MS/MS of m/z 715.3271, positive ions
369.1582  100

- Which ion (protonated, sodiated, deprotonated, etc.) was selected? [2M+Na]+
- Proposed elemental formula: C22H22N2O2
- Instrument: Bruker timsTOF Pro 2
- CE: 20 eV
- CCS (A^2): 259.6
